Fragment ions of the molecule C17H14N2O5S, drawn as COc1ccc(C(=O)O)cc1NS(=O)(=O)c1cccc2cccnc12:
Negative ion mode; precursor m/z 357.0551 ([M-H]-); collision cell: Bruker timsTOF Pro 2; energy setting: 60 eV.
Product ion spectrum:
mz,intensity
91.019,14
92.051,17
106.030,28
119.037,4
120.045,3
121.054,2
128.051,100
144.045,82
144.051,11
151.027,8
193.044,3
205.076,10
217.078,4
222.056,3
232.064,96
233.072,97
249.067,20
Collision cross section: 176.0
